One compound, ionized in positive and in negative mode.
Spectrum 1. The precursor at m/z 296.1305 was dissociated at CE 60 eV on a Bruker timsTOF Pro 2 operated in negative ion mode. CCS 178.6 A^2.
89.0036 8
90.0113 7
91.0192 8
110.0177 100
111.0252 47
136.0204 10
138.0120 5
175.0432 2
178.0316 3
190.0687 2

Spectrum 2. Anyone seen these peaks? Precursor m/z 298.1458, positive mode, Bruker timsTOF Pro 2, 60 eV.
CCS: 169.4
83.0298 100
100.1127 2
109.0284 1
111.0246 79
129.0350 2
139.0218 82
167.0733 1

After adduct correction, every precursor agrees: 297.1378 from 296.1305 as [M-H]-, 297.1385 from 298.1458 as [M+H]+.
Which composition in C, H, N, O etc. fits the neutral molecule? C15H20FNO4. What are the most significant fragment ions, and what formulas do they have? from the [M-H]- precursor, 136.0204 C7H3FNO-, 111.0252 C6H4FO-, 110.0177 C6H3FO-, 91.0192 C6H3O-, 89.0036 C6HO-. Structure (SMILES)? O=C(OC)C(CC(C)CC)NC(=O)c1ccc(O)c(F)c1. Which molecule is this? methyl 2-[(3-fluoro-4-hydroxyphenyl)formamido]-4-methylhexanoate.
